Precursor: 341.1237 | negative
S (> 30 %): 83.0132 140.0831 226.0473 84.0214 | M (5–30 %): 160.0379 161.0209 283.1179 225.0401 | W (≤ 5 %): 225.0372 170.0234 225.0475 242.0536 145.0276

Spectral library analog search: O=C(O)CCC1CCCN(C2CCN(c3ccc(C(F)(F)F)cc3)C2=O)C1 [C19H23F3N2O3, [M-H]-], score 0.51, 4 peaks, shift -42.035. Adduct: [M-H]-. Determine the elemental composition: C15H17F3N4O2. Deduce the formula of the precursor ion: C15H16F3N4O2-. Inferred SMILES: CC(C)(C)n1ncn(CC(=O)Nc2ccc(C(F)(F)F)cc2)c1=O. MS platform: Bruker timsTOF Pro 2. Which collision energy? 40 eV. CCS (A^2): 180.3.
